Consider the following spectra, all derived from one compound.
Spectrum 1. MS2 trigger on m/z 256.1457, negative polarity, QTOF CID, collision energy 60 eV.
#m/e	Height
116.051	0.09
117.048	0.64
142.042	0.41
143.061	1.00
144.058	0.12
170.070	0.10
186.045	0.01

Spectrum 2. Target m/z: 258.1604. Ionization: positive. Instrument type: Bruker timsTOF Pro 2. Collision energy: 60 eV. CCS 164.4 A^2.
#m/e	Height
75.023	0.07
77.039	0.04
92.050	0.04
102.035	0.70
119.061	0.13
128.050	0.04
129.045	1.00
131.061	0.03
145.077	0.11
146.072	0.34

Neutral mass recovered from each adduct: 257.1530 from 256.1457 as [M-H]-; 257.1531 from 258.1604 as [M+H]+.
1. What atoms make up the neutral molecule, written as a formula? C15H19N3O
2. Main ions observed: from the [M-H]- precursor, 144.058 C8H6N3-, 143.061 C9H7N2-, 142.042 C8H4N3-
3. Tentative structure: CC1CC(Nc2ncnc3ccccc23)CC(C)O1
